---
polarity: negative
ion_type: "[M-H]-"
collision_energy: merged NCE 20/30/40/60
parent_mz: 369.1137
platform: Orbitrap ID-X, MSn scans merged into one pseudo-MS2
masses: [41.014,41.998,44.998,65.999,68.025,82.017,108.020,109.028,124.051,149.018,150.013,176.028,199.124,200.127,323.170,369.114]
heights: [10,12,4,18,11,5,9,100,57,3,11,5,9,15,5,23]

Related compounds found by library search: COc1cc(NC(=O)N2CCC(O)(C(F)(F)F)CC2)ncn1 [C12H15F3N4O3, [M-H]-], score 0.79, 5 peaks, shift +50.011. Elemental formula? C17H18N6O2S. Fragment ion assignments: 124.051 C5H6N3O-, 109.028 C4H3N3O-, 41.998 CNO-. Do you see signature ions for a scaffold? 41.998 = cyanate. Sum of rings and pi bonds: 12. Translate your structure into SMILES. c1cc2c(N3CCCC(C(=O)Nc4cc(OC)ncn4)C3)ncnc2s1.
